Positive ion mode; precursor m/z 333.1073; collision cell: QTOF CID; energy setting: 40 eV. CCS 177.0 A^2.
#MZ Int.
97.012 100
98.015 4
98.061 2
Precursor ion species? [M+H]+. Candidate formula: C17H17FN2O2S. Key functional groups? amide, benzene ring, thiophene, aryl fluoride. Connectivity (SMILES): O=C(NCC(=O)N(Cc1cccs1)c1ccc(F)cc1)C1CC1. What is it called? 2-(cyclopropylformamido)-N-(4-fluorophenyl)-N-[(thiophen-2-yl)methyl]acetamide.
